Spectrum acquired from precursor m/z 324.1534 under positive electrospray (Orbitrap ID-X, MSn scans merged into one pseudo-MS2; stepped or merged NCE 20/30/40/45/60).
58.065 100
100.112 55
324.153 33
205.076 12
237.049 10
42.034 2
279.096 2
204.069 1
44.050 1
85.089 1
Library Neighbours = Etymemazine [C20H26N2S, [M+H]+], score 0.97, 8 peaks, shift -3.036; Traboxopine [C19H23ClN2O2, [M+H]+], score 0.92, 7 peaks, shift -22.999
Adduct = [M+H]+
Candidate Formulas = C19H21N3S (+1.6 ppm), C17H23FNO2P (+3.3 ppm), C16H19F2N3O2 (+4.9 ppm); 18 CHNOPSFCl formulas within 5 ppm
Formula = C19H21N3S
Diagnostic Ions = 58.065 = dimethyliminium
Rdbe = 11
Class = Benzothiazines / Phenothiazines
Name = Cyamemazine
Smiles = N(C)(C)CC(C)CN1c2ccccc2Sc2ccc(C#N)cc21
